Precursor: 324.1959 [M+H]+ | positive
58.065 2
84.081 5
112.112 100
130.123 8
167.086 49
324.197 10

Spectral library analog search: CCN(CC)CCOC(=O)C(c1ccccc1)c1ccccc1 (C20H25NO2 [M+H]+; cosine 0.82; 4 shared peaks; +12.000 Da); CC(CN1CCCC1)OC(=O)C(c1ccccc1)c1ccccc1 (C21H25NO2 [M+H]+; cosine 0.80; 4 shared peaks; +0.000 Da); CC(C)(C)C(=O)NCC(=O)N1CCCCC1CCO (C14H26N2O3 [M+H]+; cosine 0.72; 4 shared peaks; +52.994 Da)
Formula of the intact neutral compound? C21H25NO2
Composition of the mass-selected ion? C21H26NO2+
Major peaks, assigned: 167.086 C13H11+; 130.123 C7H16NO+; 112.112 C7H14N+; 84.081 C5H10N+
Can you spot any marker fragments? 84.081 = tetrahydropyridinium (piperidine type)
Assigned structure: CCN1CCCC(OC(=O)C(c2ccccc2)c2ccccc2)C1
Putative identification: piperidolate
Instrument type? Orbitrap ID-X
Which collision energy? 30% (normalized)
